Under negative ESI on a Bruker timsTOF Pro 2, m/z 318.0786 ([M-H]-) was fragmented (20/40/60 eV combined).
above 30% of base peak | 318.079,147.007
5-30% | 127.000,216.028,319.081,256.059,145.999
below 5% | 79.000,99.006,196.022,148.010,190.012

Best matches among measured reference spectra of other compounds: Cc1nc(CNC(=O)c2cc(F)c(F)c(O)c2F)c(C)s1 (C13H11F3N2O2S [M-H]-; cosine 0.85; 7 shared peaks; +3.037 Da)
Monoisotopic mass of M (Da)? 319.0854
Anyone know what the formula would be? C14H16F3NO2S
Which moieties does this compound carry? amide, phenol, thioether, benzene ring, aryl fluoride
Structure, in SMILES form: CCSC1CCC(NC(=O)c2cc(F)c(F)c(O)c2F)C1
